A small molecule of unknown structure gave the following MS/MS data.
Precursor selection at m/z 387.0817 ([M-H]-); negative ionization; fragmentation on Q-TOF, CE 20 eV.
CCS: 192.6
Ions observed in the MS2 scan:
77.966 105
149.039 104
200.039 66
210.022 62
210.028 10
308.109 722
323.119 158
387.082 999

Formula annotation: C14H20N4O5S2
Annotation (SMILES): CCS(=O)(=O)c1ccc2oc(CN3CCN(S(N)(=O)=O)CC3)nc2c1
